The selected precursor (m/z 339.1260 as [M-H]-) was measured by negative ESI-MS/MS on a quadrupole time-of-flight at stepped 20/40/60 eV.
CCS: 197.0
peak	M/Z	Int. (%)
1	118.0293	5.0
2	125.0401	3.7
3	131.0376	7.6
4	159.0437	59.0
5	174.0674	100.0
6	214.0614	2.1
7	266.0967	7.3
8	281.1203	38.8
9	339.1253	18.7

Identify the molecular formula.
C18H17FN4O2
Can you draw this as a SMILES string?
c1(OCC(=O)Nc2ccc(C)c(F)c2)ccc(-c2ncnn2C)cc1
